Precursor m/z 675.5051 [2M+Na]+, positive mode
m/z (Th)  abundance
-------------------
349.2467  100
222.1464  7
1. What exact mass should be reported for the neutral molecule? 326.2569
2. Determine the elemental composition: C18H34N2O3
3. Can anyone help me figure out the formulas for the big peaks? 349.2467 C18H34N2NaO3+, 222.1464 C11H21NNaO2+
4. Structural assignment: CC(NC(=O)N1CCC(OCC2CCCCO2)CC1)C(C)(C)C
5. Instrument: Bruker timsTOF Pro 2
6. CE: stepped 20/40/60 eV
7. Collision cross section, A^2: 267.8
